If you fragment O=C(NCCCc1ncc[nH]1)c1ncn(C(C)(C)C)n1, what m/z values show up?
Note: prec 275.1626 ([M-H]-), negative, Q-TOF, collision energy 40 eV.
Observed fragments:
[81.0464 8][C4H5N2-]  [97.0771 13][C5H9N2-]  [107.0615 5][C6H7N2-]  [108.0454 3]  [108.0567 4][C5H6N3-]  [124.0886 100][C6H10N3-].
